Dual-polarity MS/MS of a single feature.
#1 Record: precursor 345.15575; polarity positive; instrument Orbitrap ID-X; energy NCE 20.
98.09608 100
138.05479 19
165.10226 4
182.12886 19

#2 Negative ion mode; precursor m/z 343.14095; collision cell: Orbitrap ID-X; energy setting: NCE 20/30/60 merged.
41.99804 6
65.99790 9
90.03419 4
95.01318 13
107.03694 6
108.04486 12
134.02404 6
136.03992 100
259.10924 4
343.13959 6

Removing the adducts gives 344.1485 from 345.15575 as [M+H]+, 344.1482 from 343.14095 as [M-H]-.
formula: C17H20N4O4
fragments: from the [M-H]- precursor, 136.03992 C7H6NO2-, 108.04486 C6H6NO-, 107.03694 C4H3N4-, 65.99790 C3NO-, 41.99804 CNO-
smiles: C(=O)(Nc1ccc2c(c1)OCO2)NC1(c2nc(C)no2)CCCCC1
